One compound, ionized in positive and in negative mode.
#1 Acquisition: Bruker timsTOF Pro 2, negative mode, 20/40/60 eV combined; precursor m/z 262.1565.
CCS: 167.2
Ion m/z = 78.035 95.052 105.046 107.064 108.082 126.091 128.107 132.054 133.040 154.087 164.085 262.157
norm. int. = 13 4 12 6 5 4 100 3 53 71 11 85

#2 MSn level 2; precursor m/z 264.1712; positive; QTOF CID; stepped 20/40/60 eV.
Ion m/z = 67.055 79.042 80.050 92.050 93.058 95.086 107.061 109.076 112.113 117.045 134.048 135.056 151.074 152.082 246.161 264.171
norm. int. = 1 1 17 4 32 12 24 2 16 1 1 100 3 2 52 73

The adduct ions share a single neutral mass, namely 263.1638 from 262.1565 as [M-H]-, 263.1639 from 264.1712 as [M+H]+.
formula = C14H21N3O2
fragments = from the [M+H]+ precursor, 246.161 C14H20N3O+; 135.056 C7H7N2O+; 107.061 C6H7N2+; 93.058 C6H7N+; 80.050 C5H6N+
smiles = c1cc(CNC(=O)NCC2(O)CCCCC2)ccn1
